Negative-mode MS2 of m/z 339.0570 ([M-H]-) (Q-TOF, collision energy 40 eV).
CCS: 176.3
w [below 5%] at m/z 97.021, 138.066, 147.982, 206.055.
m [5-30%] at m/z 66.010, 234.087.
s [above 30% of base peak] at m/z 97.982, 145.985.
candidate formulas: C11H15F3N4OS2 (+1.0 ppm), C18H10F2N2O3 (-4.9 ppm), C11H17ClN2O8 (-9.0 ppm), C9H14F5N2O4P (+9.2 ppm), C15H17ClF4S (-9.7 ppm); 112 CHNOPSFCl formulas within 10 ppm
formula: C11H15F3N4OS2
fragments: 145.985 C3H4N3S2-; 97.982 C2N3S-
smiles: CSc1nsc(NC(=O)N(CCC(F)(F)F)C2CCC2)n1
name: 3-cyclobutyl-1-[3-(methylsulfanyl)-1,2,4-thiadiazol-5-yl]-3-(3,3,3-trifluoropropyl)urea
